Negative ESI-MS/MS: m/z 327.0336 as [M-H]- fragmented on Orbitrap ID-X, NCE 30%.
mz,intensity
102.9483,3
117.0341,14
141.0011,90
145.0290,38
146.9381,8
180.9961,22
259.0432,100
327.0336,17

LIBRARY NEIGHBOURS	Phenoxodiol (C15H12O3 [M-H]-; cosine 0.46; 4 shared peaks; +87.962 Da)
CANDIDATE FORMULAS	C17H12O5S (+1.0 ppm), C7H16ClF2N2O6P (+1.9 ppm), C8H12F4O9 (-2.6 ppm), C18H5FN4O2 (+3.7 ppm), C12H13ClF4N2S (-4.7 ppm); 53 CHNOPSFCl formulas within 5 ppm
FORMULA	C17H12O5S
FRAGMENTS	180.9961 C8H5O3S-, 145.0290 C9H5O2-, 141.0011 C6H5O2S-, 117.0341 C8H5O-
CLASS	Coumarins and derivatives
SMILES	O=S(=O)(CC(=O)c1cc2ccccc2oc1=O)c1ccccc1
NAME	3-[2-(benzenesulfonyl)acetyl]chromen-2-one
